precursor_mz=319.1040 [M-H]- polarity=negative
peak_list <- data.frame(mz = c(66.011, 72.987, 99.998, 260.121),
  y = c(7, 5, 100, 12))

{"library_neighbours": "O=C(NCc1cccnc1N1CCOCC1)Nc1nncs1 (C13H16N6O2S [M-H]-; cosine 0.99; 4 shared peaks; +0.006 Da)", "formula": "C15H17FN4OS", "smiles": "O=C(NCC1(c2ccc(F)cc2)CCCC1)Nc1nncs1", "name": "3-{[1-(4-fluorophenyl)cyclopentyl]methyl}-1-(1,3,4-thiadiazol-2-yl)urea", "instrument": "Bruker timsTOF Pro 2", "collision_energy": "40 eV", "ccs": "177.6"}
